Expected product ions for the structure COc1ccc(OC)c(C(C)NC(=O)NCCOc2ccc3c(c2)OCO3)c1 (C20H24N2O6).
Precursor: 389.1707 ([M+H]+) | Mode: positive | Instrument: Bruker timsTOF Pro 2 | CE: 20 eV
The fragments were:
(389.171 2) = C20H25N2O6+,
(251.139 3) = C13H19N2O3+,
(225.087 4) = C10H13N2O4+,
(182.082 14) = C9H12NO3+,
(165.092 100) = C10H13O2+,
(150.068 3) = C9H10O2+,
(87.056 5) = C3H7N2O+
Collision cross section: 186.9
